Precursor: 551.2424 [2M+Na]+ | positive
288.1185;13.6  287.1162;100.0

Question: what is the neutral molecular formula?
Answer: C17H16N2O
Question: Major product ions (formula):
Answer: 287.1162 C17H16N2NaO+
Question: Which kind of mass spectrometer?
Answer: Bruker timsTOF Pro 2
Question: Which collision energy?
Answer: 40 eV
Question: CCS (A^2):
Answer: 285.0
